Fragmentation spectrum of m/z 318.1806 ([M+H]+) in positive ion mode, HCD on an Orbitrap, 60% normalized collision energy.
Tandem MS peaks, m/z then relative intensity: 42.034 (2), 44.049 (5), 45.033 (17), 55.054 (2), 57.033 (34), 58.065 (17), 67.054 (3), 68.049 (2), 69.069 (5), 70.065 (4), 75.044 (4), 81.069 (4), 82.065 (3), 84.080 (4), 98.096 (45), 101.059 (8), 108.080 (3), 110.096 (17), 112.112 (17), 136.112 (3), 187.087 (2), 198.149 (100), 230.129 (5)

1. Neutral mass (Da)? 317.1739
2. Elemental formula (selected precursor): C17H24N3O3+
3. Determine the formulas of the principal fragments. 198.149 C11H20NO2+, 112.112 C7H14N+, 110.096 C7H12N+, 101.059 C5H9O2+, 98.096 C6H12N+, 58.065 C3H8N+, 57.033 C3H5O+, 45.033 C2H5O+
4. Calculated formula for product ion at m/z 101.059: C5H9O2+
5. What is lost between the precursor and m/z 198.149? C6H4N2O
6. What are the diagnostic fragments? 84.080 = tetrahydropyridinium (piperidine type)
7. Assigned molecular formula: C17H23N3O3
8. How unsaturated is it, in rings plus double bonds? 8
9. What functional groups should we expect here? tertiary amine; nitrile; pyridine; piperidine
10. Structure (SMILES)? c1(C#N)ccnc(OCC2CCN(CC3COCCO3)CC2)c1
